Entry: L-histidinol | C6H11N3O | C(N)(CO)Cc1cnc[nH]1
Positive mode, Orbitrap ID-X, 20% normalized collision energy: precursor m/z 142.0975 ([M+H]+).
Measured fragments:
m_z:142.098, I:39 / m_z:125.071, I:18 / m_z:124.087, I:100 / m_z:107.060, I:5 / m_z:95.060, I:21 / m_z:83.060, I:9 / m_z:81.045, I:68 / m_z:44.049, I:9
